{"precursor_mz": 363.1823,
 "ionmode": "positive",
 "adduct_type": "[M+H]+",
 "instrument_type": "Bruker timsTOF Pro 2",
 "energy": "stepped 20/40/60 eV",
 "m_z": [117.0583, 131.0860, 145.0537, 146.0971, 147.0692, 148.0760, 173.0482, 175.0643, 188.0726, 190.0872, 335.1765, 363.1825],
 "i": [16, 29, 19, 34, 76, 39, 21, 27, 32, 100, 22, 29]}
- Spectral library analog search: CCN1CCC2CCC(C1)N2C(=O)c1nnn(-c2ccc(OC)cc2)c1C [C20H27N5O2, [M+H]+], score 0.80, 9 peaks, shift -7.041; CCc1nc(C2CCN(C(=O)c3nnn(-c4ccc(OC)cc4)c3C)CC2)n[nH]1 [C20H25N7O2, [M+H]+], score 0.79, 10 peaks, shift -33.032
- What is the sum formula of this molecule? C21H22N4O2
- Product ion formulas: 148.0760 C9H10NO+; 146.0971 C10H12N+; 131.0860 C10H11+; 117.0583 C8H7N+
- Structure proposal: COc1ccc(-n2nnc(C(=O)N3Cc4ccccc4CC3C)c2C)cc1
